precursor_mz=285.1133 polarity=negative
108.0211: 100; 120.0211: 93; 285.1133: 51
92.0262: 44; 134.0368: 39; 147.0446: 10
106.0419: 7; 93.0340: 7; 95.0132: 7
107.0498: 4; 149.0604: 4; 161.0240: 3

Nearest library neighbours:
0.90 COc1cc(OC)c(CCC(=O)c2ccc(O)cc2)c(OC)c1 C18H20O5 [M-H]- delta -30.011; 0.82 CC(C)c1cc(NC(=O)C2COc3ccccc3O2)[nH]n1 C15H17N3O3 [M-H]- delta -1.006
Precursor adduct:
[M-H]-
Formula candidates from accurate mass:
C17H18O4 (+0.2 ppm), C8H12F2N10 (-3.0 ppm), C11H24Cl2N2O2 (-3.2 ppm), C10H15F5N4 (-3.9 ppm), C18H19FS (+5.0 ppm); 18 CHNOPSFCl formulas within 5 ppm
Composition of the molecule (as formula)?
C17H18O4
2D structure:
COc1cccc(OC)c1CCC(=O)c1ccc(O)cc1
So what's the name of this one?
Cochinchinenin A
MS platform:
Orbitrap ID-X
Collision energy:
NCE 45%
